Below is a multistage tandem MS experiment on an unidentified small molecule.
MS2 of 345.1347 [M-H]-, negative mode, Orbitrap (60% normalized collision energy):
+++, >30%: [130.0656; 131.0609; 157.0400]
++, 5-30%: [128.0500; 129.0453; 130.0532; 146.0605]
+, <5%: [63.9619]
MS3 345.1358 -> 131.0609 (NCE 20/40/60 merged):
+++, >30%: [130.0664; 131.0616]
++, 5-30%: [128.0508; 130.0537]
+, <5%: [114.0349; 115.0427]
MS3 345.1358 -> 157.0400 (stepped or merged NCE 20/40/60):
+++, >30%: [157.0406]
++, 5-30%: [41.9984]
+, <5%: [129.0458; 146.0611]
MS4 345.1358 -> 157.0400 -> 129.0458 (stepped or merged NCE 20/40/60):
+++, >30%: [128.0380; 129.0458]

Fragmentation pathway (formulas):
C20H17N4O2- -(C12H10N2O2)-> C8H7N2-
C20H17N4O2- -(C11H12N2O)-> C9H5N2O- -(CO)-> C8H5N2-
1. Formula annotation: C20H18N4O2
2. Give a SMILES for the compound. c1ccc2c(CC(=O)Nc3ccc4[nH]c(C(=O)NC)cc4c3)c[nH]c2c1
